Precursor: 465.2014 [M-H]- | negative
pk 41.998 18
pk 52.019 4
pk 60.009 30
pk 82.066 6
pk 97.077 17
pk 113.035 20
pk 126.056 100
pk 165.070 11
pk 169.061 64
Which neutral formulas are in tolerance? C13H33Cl2FN10O3 (-2.4 ppm), C28H32FO3P (+2.9 ppm), C26H30N2O6 (-3.7 ppm), C17H32F2N8OS2 (-4.7 ppm); 105 CHNOPSFCl formulas within 5 ppm
Neutral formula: C26H30N2O6
Proposed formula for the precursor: C26H29N2O6-
From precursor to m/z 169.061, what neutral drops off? C19H20O3
Functional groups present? carboxylic acid; carbamate; benzene ring; piperidine
Structural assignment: CC(C)(C)OC(=O)NC1(C(=O)O)CCN(C(=O)OCC2c3ccccc3-c3ccccc32)CC1
Instrument: Orbitrap ID-X
Which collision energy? 60% (normalized)
